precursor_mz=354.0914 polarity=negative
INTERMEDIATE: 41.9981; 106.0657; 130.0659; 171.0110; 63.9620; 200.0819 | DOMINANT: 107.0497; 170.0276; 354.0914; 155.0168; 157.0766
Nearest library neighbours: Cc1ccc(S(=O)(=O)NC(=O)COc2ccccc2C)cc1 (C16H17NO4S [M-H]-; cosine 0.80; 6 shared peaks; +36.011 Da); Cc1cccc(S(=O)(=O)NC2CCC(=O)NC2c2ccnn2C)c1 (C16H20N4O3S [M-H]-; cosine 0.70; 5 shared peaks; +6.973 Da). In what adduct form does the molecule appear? [M-H]-. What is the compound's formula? C18H17N3O3S. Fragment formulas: 170.0276 C7H8NO2S-, 157.0766 C10H9N2-, 155.0168 C7H7O2S-, 63.9620 O2S-, 41.9981 CNO-. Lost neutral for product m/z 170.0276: C11H8N2O. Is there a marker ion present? 41.9981 = cyanate. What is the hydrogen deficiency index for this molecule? 12. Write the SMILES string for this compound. Cc1ccc(S(=O)(=O)NC(=O)c2ccn(Cc3ccccc3)n2)cc1. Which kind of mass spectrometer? Orbitrap ID-X. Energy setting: NCE 45%.
